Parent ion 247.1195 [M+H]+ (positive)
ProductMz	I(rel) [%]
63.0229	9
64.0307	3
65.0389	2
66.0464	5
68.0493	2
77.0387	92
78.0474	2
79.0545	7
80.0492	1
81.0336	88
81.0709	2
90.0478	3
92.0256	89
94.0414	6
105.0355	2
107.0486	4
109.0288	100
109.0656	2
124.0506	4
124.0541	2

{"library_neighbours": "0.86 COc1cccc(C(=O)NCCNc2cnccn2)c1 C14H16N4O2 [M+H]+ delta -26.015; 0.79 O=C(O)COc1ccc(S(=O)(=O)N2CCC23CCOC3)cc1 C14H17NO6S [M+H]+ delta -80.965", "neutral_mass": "246.1117", "formula": "C12H14N4O2", "fragments": "109.0288 C6H5O2+; 92.0256 C4H2N3+; 77.0387 C6H5+", "diagnostic_ions": "77.0387 = phenyl", "smiles": "COc1ccc(OCc2nnnn2C2CC2)cc1", "name": "1-cyclopropyl-5-[(4-methoxyphenoxy)methyl]-1H-1,2,3,4-tetrazole", "instrument": "Bruker timsTOF Pro 2", "collision_energy": "60 eV", "ccs": "157.0"}
